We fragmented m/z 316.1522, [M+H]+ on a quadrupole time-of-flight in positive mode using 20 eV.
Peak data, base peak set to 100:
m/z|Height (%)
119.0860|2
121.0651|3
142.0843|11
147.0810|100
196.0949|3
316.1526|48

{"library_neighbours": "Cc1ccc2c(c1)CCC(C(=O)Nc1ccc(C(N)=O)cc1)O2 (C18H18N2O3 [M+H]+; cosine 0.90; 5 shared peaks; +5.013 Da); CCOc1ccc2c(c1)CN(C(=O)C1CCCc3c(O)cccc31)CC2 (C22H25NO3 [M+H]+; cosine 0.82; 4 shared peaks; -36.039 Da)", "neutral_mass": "315.1446", "formula": "C16H20F3NO2", "fragments": "147.0810 C10H11O+, 142.0843 C5H11F3N+", "groups": "amide; benzene ring; trifluoromethyl", "smiles": "Cc1ccc2c(c1)CCC(C(=O)NCC(C)(C)C(F)(F)F)O2"}
